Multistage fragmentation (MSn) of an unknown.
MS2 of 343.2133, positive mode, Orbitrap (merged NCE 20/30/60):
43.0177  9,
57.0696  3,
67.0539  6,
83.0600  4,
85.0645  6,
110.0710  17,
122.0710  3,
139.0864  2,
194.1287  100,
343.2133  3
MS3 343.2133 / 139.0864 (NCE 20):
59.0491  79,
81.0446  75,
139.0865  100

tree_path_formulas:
C19H27N4O2+, minus C12H16N2O gives C7H11N2O+
- Anyone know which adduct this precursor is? [M+H]+
- Empirical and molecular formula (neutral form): C19H26N4O2
- Structure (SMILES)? CC(Nc1cnn(CC2CCCO2)c1)C(=O)Nc1ccc(C)c(C)c1
